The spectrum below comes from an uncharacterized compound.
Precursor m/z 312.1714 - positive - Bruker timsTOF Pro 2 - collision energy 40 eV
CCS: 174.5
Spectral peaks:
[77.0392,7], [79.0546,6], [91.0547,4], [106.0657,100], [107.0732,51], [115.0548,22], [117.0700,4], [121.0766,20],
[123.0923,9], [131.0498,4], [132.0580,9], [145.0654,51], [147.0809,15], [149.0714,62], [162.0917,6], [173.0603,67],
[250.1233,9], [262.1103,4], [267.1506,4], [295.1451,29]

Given [M+H]+, one obtains M = 312.1714 - 1.0073 = 311.1641 Da.
24 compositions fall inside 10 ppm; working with C18H21N3O2 (+2.4 ppm; RDBE 10).
Major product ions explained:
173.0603 C11H9O2+, loss of C7H13N3
149.0714 C8H9N2O+, loss of C10H13NO
145.0654 C10H9O+, loss of C8H13N3O
107.0732 C7H9N+, loss of C11H13N2O2
106.0657 C7H8N+, loss of C11H14N2O2
Which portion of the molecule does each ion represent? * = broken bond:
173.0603 *C(=O)C1(*)CCc2c(OC)cccc21
149.0714 *C(=O)NCc1ccc(C)nc1
145.0654 *C1(*)CCc2c(OC)cccc21
107.0732 *Cc1ccc(C)nc1
In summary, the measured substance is COc1cccc2c1CCC2(N)C(=O)NCc1ccc(C)nc1, of composition C18H21N3O2.
